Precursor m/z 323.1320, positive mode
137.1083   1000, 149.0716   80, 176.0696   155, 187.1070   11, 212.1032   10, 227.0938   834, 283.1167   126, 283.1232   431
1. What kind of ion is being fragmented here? [M+H]+
2. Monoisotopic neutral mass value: 322.1241
3. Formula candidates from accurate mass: C8H16F2N10S (-0.3 ppm), C14H23FO5S (-0.9 ppm), C15H16F2N4O2 (+1.8 ppm), C18H15FN4O (+5.4 ppm), C11H23N4O3PS (+5.8 ppm); 50 CHNOPSFCl formulas within 10 ppm
4. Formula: C15H16F2N4O2
5. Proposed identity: N-[3-(difluoromethyl)-5-methyl-1H-pyrazol-4-yl]-3-propanamidobenzamide
6. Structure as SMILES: CCC(=O)Nc1cccc(C(=O)Nc2c(C(F)F)n[nH]c2C)c1
7. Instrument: Bruker timsTOF Pro 2
8. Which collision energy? 20 eV
9. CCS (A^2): 193.5
